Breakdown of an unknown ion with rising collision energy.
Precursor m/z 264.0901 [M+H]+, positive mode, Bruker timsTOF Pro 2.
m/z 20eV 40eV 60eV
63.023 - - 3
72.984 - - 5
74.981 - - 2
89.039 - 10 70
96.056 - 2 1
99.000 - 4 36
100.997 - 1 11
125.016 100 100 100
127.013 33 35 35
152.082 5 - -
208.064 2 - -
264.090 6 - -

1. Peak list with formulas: 125.016 C7H6Cl+; 89.039 C7H5+
2. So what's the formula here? C13H14ClN3O
3. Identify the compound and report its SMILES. n1cc(NC(=O)CC)cn1Cc1ccc(Cl)cc1
